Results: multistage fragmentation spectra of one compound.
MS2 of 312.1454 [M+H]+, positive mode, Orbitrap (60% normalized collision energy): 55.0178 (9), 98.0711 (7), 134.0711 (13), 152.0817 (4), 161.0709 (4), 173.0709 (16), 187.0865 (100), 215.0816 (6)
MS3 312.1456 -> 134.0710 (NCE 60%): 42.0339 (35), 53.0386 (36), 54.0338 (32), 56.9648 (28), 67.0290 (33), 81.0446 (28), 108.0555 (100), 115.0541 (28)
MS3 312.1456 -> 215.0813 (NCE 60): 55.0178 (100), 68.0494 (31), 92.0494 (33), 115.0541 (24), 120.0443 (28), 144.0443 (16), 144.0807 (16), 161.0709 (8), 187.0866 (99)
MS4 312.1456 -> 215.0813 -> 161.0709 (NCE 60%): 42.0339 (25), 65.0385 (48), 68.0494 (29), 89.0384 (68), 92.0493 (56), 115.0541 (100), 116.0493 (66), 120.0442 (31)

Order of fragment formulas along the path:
C16H18N5O2+ -(C9H10N2O2)-> C7H8N3+
C16H18N5O2+ -(C4H7N3)-> C12H11N2O2+ -(C3H2O)-> C9H9N2O+
So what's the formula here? C16H17N5O2
What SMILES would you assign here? Cn1cc(NC(=O)CCCc2nc(=O)c3ccccc3[nH]2)cn1
